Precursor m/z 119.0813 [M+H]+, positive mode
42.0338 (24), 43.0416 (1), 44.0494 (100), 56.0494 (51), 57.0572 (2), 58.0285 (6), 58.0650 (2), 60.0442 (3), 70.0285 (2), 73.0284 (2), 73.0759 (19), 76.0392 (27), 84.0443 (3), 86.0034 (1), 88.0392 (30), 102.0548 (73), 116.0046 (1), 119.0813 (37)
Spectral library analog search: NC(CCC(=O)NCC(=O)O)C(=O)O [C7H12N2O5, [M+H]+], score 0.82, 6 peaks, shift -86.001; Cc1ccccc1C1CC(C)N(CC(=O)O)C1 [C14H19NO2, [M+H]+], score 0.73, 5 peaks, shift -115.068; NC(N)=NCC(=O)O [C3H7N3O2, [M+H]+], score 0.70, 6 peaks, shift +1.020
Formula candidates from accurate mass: C4H10N2O2 (-1.7 ppm)
Deduce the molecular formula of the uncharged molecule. C4H10N2O2
Neutral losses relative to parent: H3N (ammonia) to 102.0548, C2H5NO2 (glycine) to 44.0494
Q: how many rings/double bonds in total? 1
Can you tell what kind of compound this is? Organic acids and derivatives / Carboxylic acids and derivatives
Biosynthetic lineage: Amino acids and Peptides > Small peptides > Aminoacids
Contained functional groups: carboxylic acid, primary amine, secondary amine
Can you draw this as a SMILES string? CNCC(N)C(=O)O
Identify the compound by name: alpha-Amino-beta-methylaminopropionic acid
Family-level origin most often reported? Cycadaceae
Instrument: Orbitrap ID-X, MSn scans merged into one pseudo-MS2
Collision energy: stepped or merged NCE 15/20/40/60
